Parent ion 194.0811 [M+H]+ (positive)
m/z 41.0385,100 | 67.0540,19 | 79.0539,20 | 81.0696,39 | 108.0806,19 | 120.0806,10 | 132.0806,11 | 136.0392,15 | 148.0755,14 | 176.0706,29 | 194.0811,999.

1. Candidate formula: C10H11NO3
2. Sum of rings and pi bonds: 6
3. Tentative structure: Cc1cc(=O)c(C(=O)O)cn1C1CC1
4. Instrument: Orbitrap ID-X, MSn scans merged into one pseudo-MS2
5. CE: stepped or merged NCE 20/40/45/60
